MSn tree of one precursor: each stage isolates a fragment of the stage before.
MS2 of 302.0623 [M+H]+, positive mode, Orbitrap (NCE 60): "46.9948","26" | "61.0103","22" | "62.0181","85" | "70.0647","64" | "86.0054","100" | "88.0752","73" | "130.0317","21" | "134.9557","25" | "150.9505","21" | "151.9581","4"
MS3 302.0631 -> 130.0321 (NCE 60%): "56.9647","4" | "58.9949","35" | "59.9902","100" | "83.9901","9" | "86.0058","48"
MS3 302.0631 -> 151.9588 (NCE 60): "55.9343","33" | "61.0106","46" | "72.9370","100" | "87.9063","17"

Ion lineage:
C11H16N3O3S2+ -(C6H8N2O2S)-> C5H8NOS+
{"formula": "C11H15N3O3S2", "smiles": "NS(=O)(=O)c1ccc(NC(=S)N2CCOCC2)cc1"}
